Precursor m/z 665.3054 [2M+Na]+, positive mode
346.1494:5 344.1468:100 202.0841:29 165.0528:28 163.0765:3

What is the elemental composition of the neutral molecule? C17H23NO5
What's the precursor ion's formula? C34H46N2NaO10+
Annotated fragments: 344.1468 C17H23NNaO5+, 202.0841 C10H13NNaO2+, 165.0528 C7H10NaO3+
Structure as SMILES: CC(C)(CC(=O)O)CC(=O)NCc1ccc2c(c1)OCCCO2
Which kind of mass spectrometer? Bruker timsTOF Pro 2
Energy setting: 60 eV
Collision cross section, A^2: 249.5
